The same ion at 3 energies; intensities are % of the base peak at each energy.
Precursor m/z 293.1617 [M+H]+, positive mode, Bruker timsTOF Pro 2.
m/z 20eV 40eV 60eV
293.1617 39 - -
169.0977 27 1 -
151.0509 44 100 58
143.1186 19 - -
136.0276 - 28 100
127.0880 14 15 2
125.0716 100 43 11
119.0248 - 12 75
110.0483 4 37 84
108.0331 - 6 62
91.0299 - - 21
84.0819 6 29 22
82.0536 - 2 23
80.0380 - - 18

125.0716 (C6H9N2O+) rules the low-energy spectrum, and 136.0276 (C6H4N2O2+) rules the high-energy one.
Q: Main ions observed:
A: 169.0977 C8H13N2O2+; 151.0509 C7H7N2O2+; 143.1186 C7H15N2O+; 136.0276 C6H4N2O2+; 127.0880 C6H11N2O+; 125.0716 C6H9N2O+; 119.0248 C6H3N2O+; 110.0483 C5H6N2O+
Q: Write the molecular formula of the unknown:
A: C14H20N4O3
Q: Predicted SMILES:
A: COc1ccc(NC(=O)NC2CCN(C(C)=O)CC2)cn1
Q: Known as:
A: 1-(1-acetylpiperidin-4-yl)-3-(6-methoxypyridin-3-yl)urea
